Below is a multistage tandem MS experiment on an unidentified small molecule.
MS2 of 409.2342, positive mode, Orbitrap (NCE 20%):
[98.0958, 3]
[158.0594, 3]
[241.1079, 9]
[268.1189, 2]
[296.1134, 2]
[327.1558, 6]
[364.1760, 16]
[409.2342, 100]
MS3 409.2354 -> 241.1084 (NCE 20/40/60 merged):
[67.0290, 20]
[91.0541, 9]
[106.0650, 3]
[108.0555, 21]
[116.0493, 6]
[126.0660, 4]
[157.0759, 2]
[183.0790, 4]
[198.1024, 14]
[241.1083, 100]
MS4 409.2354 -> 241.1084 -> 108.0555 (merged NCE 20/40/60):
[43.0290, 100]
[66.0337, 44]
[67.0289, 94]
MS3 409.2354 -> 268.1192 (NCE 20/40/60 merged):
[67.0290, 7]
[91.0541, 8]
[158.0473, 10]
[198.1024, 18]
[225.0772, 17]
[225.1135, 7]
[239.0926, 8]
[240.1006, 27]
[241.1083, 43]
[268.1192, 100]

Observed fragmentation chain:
C22H29N6O2+ -(C8H15NO)-> C14H14N5O+
{"adduct": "[M+H]+", "formula": "C22H28N6O2", "smiles": "Cc1cc2nn(CC(=O)N(C)C3CCCCC3)c(=O)n2c(Nc2ccccc2C)n1"}
